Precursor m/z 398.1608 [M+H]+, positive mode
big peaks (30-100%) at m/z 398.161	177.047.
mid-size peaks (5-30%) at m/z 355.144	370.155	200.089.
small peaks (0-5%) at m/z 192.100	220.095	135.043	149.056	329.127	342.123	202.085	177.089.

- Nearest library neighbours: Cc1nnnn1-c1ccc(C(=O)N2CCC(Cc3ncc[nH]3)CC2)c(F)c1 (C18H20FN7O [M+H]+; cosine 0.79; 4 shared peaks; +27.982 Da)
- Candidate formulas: C16H29Cl2N3O4 (0.0 ppm), C11H26ClF2N5O6 (-1.1 ppm), C18H19F4N5O (+2.4 ppm), C19H27NO6S (-6.0 ppm), C13H28ClF3N3O3P (+6.6 ppm); 108 CHNOPSFCl formulas within 10 ppm
- Which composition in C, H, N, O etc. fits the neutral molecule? C18H19F4N5O
- Annotated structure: c1(-n2nnnc2C)ccc(C(=O)N2CCC(C(F)(F)F)C3(CCC3)C2)c(F)c1
- Instrument: Bruker timsTOF Pro 2
- Energy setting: 20 eV
- Collision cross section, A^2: 200.5
